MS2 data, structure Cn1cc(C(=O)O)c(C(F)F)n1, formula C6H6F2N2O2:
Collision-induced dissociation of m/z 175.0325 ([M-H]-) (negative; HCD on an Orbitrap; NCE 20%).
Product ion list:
76.000=9
91.030=37
111.036=2
131.042=100
175.032=11
